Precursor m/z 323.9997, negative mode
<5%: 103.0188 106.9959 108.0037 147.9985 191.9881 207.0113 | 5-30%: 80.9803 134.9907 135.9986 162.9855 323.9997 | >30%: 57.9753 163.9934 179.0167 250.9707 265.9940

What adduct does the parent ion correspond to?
[M-H]-
Formulas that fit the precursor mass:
C12H6F2N3O4P (+1.8 ppm), C9H5ClFN9S (+2.6 ppm), C13H11NO5S2 (-2.7 ppm), C11H2F3N5O4 (+3.3 ppm), C7H7F4NO9 (+3.9 ppm); 44 CHNOPSFCl formulas within 5 ppm
MolecularFormula:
C13H11NO5S2
Key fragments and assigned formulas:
265.9940 C11H8NO3S2-, 250.9707 C10H5NO3S2-, 57.9753 CNS-
Structural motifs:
carboxylic acid, lactam, methoxy, thioether, benzene ring
Give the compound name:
IMR-1A
Tentative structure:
O=C1NC(=S)SC1=Cc1ccc(OCC(=O)O)c(OC)c1
Instrument:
Orbitrap ID-X, MSn scans merged into one pseudo-MS2
Which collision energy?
stepped or merged NCE 15/20/40/60
